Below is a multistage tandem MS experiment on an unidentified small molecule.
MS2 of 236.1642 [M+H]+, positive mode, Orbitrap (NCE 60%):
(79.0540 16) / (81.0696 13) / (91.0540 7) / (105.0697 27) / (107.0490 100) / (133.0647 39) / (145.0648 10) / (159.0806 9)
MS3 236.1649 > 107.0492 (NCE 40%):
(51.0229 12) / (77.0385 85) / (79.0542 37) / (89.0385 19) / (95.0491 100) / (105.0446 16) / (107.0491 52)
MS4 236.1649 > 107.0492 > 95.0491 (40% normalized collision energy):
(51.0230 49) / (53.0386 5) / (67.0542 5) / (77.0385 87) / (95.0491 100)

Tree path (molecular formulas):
C14H22NO2+ -(C7H15NO)-> C7H7O+ -(C)-> C6H7O+
Question: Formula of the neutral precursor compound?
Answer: C14H21NO2
Question: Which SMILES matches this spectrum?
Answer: NCC(c1ccc(O)cc1)C1(O)CCCCC1
